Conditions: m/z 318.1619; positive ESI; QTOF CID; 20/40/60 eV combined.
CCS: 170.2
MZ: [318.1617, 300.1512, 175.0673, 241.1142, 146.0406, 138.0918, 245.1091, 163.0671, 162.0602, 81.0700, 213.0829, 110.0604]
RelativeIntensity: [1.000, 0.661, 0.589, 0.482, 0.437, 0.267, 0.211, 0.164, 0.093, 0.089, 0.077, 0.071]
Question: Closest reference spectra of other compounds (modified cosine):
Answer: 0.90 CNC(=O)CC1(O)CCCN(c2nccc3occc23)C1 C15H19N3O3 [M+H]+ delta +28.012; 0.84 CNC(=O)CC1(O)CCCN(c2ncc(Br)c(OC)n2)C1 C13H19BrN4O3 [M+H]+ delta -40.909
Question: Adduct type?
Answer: [M+H]+
Question: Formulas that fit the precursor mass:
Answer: C17H20FN3O2 (+2.1 ppm), C11H22F3N3O4 (-5.1 ppm), C14H24FN3O2S (-8.5 ppm), C15H19F4N3 (+9.8 ppm); 29 CHNOPSFCl formulas within 10 ppm
Question: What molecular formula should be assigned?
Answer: C17H20FN3O2
Question: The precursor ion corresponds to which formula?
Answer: C17H21FN3O2+
Question: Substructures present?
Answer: amide; alcohol; benzene ring; pyridine; piperidine; aryl fluoride
Question: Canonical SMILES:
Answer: CNC(=O)CC1(O)CCCN(c2nccc3ccc(F)cc23)C1
